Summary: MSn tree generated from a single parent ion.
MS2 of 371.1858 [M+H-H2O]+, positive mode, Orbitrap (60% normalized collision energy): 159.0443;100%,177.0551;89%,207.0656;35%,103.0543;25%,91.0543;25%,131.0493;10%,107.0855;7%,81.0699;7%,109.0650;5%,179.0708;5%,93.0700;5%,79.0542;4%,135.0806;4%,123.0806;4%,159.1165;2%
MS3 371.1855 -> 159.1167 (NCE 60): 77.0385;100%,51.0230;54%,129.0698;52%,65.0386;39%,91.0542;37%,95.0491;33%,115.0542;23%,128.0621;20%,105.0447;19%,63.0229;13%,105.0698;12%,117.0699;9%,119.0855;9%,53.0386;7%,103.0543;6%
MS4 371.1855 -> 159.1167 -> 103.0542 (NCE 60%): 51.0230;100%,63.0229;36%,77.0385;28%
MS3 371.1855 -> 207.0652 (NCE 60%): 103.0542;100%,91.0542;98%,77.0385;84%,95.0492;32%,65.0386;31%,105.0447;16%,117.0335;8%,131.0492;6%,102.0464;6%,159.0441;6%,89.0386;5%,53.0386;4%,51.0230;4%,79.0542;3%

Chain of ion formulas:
C22H27O5+ -(C10H12O5)-> C12H15+ -(C4H8)-> C8H7+
C22H27O5+ -(C11H16O)-> C11H11O4+
- what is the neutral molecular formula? C22H28O6
- Please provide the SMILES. CC(=CCc1c(O)c2c(c(C)c1OC)COC2=O)CCC=C(C)CCC(=O)O
- Proper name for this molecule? Mycophenolic acid IV
